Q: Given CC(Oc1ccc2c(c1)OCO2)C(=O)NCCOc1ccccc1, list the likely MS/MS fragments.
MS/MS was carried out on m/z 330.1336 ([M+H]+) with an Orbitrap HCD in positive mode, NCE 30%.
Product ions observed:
44.049	24
72.044	6
98.060	11
99.068	38
120.057	45
121.065	5
135.044	17
138.031	11
138.091	19
163.039	4
164.107	6
165.055	100
193.110	4
236.092	44
